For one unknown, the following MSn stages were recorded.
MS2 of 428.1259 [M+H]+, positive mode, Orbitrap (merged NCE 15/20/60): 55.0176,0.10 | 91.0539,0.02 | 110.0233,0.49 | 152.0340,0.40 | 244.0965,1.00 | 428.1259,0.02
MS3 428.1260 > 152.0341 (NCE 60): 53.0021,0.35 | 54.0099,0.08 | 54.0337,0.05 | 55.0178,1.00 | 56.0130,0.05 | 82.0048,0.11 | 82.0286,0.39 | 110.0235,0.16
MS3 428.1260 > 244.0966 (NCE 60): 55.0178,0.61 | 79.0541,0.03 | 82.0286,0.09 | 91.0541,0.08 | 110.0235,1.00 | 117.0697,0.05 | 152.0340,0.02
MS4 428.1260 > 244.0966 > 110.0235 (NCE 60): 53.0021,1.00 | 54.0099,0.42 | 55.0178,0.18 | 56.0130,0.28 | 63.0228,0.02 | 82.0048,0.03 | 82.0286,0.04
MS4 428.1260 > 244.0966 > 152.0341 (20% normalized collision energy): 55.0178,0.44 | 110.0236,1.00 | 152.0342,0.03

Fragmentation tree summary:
C23H23ClNO5+ -(C16H17ClO2)-> C7H6NO3+
C23H23ClNO5+ -(C9H9ClO2)-> C14H14NO3+ -(C9H10O)-> C5H4NO2+
C23H23ClNO5+ -(C9H9ClO2)-> C14H14NO3+ -(C7H8)-> C7H6NO3+
Formula	C23H22ClNO5
Smiles	CC(OC(=O)CCN1C(=O)C2C3C=CC(C4CC34)C2C1=O)C(=O)c1cccc(Cl)c1
